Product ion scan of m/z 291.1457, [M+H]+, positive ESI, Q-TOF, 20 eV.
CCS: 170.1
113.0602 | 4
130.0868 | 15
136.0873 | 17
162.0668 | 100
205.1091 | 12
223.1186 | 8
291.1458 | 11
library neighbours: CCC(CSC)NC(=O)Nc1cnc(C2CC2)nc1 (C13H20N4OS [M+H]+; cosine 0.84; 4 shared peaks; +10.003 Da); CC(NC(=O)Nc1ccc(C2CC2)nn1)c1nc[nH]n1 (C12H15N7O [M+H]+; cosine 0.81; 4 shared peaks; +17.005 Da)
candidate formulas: C14H18N4O3 (+1.8 ppm), C13H23ClN2O3 (-4.5 ppm), C12H15FN8 (-6.7 ppm); 18 CHNOPSFCl formulas within 10 ppm
formula: C14H18N4O3
groups: ester, urea
smiles: O=C(NCCOC(=O)C1CC1)Nc1ccc(C2CC2)nn1
